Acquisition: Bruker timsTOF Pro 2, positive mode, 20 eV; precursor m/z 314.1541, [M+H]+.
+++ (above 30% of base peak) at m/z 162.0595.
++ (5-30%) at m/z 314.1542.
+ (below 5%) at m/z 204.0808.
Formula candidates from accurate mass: C14H23N3O3S (+2.6 ppm), C19H20FNO2 (-3.1 ppm), C15H16FN7 (+5.4 ppm); 32 CHNOPSFCl formulas within 10 ppm
Formula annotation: C14H23N3O3S
Fragmentation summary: 162.0595 C6H12NO2S+
What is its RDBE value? 5
Structure, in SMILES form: CC1CN(Cc2noc(C3CCCCC3)n2)CCS1(=O)=O
